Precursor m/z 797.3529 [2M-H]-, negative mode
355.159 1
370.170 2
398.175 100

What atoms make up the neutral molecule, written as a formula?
C22H21N7O
Double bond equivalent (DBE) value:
16
Common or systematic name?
3-phenyl-N-{4-[(1H-1,2,3,4-tetrazol-5-yl)methyl]phenyl}-5H,6H,7H,8H-imidazo[1,5-a]pyridine-7-carboxamide
Please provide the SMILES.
O=C(Nc1ccc(Cc2nnn[nH]2)cc1)C1CCn2c(cnc2-c2ccccc2)C1
MS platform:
Bruker timsTOF Pro 2
Energy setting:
40 eV
CCS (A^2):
284.2
